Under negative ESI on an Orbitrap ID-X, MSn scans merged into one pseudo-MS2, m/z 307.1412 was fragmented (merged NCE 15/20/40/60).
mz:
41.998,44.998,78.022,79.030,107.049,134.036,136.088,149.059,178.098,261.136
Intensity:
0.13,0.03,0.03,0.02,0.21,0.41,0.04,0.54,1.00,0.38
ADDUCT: [M+HCOO]-
NEUTRAL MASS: 262.1430
FORMULA: C13H18N4O2
FRAGMENTS: 261.136 C13H17N4O2-, 178.098 C9H12N3O-, 149.059 C7H7N3O-, 134.036 C6H4N3O-, 107.049 C5H5N3-
NEUTRAL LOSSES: CH2O2 (formic acid from the adduct) to 261.136
SMILES: CCN(C(C)=O)c1ccc(NC(=O)NC2CC2)cn1
